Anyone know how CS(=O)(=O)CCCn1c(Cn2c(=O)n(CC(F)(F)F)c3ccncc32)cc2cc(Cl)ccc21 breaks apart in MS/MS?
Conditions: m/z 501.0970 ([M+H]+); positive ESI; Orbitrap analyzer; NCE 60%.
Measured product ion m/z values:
57.0335: 8; 62.9899: 4; 65.0055: 11; 121.0317: 92; 154.0651: 3; 164.0261: 3; 168.0808: 16; 169.0886: 39; 170.0964: 59; 177.0340: 5; 178.0418: 21; 190.0418: 6; 204.0575: 46; 205.0653: 100; 284.0507: 52
